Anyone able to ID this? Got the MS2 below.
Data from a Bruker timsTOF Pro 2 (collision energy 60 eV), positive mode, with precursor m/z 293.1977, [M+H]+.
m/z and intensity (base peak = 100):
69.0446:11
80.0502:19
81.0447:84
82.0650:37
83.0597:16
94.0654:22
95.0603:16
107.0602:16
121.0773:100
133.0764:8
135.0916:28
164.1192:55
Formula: C15H24N4O2
Smiles: C1OCCC1CNC(=O)CN1CCCC(c2ccn[nH]2)C1
Name: N-[(oxolan-3-yl)methyl]-2-[3-(1H-pyrazol-5-yl)piperidin-1-yl]acetamide
